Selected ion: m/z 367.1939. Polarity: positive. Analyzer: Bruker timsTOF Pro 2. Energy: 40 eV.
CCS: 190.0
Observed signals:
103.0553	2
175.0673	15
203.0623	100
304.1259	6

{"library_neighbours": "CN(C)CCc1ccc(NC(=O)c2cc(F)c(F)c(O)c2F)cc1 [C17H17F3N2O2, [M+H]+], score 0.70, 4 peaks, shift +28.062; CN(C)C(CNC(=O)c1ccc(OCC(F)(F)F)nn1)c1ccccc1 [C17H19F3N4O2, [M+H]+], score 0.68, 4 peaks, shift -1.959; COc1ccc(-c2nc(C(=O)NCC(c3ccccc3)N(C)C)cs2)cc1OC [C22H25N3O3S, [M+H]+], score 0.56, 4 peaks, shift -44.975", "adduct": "[M+H]+", "candidate_formulas": "C21H23FN4O (+2.8 ppm), C13H27FN6O3S (+4.6 ppm), C14H28FN4O4P (+9.3 ppm); 52 CHNOPSFCl formulas within 10 ppm", "formula": "C21H23FN4O", "fragments": "304.1259 C19H15FN3+, 203.0623 C11H8FN2O+, 175.0673 C10H8FN2+", "smiles": "Cc1nc2cc(F)cc(C(=O)NCC(c3ccccc3)N(C)C)c2nc1C"}
